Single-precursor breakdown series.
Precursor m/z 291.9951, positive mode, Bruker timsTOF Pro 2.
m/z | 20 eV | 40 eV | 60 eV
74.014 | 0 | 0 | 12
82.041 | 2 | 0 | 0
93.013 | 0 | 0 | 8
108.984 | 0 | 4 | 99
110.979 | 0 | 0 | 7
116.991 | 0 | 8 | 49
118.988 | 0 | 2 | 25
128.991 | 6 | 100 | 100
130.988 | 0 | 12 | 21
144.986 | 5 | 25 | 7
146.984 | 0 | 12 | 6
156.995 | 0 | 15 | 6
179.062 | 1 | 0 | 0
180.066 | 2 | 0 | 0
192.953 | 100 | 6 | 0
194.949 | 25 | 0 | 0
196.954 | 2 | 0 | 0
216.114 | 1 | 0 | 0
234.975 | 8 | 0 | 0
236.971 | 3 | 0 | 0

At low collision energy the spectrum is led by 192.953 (C6H3ClFO2S+); at high energy, 128.991 (C6H3ClF+) takes over.
{"adduct": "[M+H]+", "formula": "C9H7ClFN3O3S", "smiles": "Cc1nonc1NS(=O)(=O)c1ccc(F)cc1Cl"}
